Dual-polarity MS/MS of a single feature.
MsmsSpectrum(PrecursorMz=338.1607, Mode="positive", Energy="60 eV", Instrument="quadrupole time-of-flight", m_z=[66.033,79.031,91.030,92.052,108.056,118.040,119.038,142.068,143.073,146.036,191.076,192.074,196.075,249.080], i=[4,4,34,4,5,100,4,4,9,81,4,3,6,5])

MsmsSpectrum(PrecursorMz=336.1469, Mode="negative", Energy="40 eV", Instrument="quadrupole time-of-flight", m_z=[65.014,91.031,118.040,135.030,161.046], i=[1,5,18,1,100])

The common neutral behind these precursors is 337.1534 from 338.1607 as [M+H]+; 337.1542 from 336.1469 as [M-H]-.
What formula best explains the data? C18H19N5O2. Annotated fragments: from the [M-H]- precursor, 161.046 C7H5N4O-; 118.040 C6H4N3-. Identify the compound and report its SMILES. CCc1ccc(CC)c(NC(=O)c2ccnc3c(C(N)=O)cnn23)c1.
